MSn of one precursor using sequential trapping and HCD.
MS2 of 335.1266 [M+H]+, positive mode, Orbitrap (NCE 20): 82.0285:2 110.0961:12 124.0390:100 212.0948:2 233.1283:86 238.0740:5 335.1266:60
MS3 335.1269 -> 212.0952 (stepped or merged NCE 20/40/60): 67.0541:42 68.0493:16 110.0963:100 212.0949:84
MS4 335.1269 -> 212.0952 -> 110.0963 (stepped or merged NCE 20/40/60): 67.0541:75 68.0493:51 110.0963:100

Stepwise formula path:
C16H20ClN4O2+ -(C6H5NO2)-> C10H15ClN3+ -(C3H3ClN2)-> C7H12N+
1. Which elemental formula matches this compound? C16H19ClN4O2
2. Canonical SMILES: Cc1noc(C)c1C(=O)N1C2CCC1CC(n1cc(Cl)cn1)C2
